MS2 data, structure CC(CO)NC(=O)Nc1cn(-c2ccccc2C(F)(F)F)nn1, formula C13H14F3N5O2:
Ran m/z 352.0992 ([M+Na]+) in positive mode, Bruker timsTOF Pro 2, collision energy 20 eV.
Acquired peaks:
> 124.0379 1.00 (C4H7NNaO2+)
> 143.0924 0.04
> 223.0464 0.55
> 304.0877 0.04
> 324.0918 0.06
> 352.1010 0.72 (C13H14F3N5NaO2+)
